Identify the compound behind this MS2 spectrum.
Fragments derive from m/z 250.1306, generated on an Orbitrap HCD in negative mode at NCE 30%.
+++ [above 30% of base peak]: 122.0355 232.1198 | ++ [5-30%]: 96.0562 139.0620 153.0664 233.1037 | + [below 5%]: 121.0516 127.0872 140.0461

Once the [M-H]- adduct is accounted for, M = 250.1306 + 1.0073 = 251.1379 Da.
At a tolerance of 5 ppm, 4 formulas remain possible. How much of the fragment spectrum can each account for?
C11H25NOS2 +0.5 ppm, 6%
C11H17N5O2 -1.4 ppm, 100%
C6H18ClN9 +2.0 ppm, 7%
C10H21NO6 +3.9 ppm, 0%
Since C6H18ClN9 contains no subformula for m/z 232.1198, and C11H17N5O2 yields C11H14N5O-, the latter is preferred.
Fragment-based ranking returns C11H17N5O2; error = -1.4 ppm, RDBE = 6.
Main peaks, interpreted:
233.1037 C11H13N4O2-, loss of ammonia (H3N)
232.1198 C11H14N5O-, loss of water (H2O)
153.0664 C7H9N2O2-, loss of C4H7N3
139.0620 C5H7N4O-, loss of C6H9NO
127.0872 C6H11N2O-, loss of C5H5N3O
122.0355 C5H4N3O-, loss of C6H12N2O
96.0562 C4H6N3-, loss of C7H10N2O2
Portions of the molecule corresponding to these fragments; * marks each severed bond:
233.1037 *C(=O)C1CCCCN1C(=O)Cc1n[nH]c(C)n1
153.0664 *C(=O)N1CCCCC1C(N)=O
139.0620 *N(*)C(=O)Cc1n[nH]c(C)n1
127.0872 *N1CCCCC1C(N)=O
Formula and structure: C11H17N5O2; Cc1nc(CC(=O)N2CCCCC2C(N)=O)n[nH]1
Note: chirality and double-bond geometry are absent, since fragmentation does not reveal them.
